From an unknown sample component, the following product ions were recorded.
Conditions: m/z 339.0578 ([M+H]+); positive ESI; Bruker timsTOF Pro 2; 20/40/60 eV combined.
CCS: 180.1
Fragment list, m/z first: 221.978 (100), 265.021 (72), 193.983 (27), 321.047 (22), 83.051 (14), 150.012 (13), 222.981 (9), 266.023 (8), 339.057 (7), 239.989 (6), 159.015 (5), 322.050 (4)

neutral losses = H2O (water) to 321.047, C3H6O2 (C3H6O2 (methyl acetate or propionic acid)) to 265.021
formula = C15H15ClN2O3S
smiles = CC(NC(=O)c1csc(-c2ccc(Cl)cc2)n1)C(C)C(=O)O
name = 3-{[2-(4-chlorophenyl)-1,3-thiazol-4-yl]formamido}-2-methylbutanoic acid
